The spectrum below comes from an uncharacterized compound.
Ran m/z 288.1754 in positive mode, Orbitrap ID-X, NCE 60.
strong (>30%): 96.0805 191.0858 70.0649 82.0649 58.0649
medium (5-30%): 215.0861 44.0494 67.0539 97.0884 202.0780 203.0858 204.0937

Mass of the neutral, [M+H]+ basis: 288.1754 - 1.0073 = 287.1681 Da
7 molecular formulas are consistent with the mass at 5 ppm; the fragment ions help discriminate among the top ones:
C18H22FNO -1.5 ppm, 64%
C21H21N +2.5 ppm, 100%
C11H19F2N7 +3.9 ppm, 93%
C13H25N3O2S +4.8 ppm, 100%
Rather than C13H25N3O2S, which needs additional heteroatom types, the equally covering C21H21N is selected (+2.5 ppm, RDBE 12).
How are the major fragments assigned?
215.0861 C17H11+, loss of C4H11N
191.0858 C15H11+, loss of C6H11N
97.0884 C6H11N+, loss of C15H11
96.0805 C6H10N+, loss of C15H12
82.0649 C5H8N+, loss of C16H14
70.0649 C4H8N+, loss of C17H14
67.0539 C5H7+, loss of C16H15N
58.0649 C3H8N+, loss of C18H14
44.0494 C2H6N+, loss of C19H16
Likely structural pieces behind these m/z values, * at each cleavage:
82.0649 *CCN(C)CC*
Confirmed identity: Cyproheptadine, C21H21N, CN1CCC(=C2c3ccccc3C=Cc3ccccc32)CC1
Class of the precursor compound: Dibenzocycloheptenes
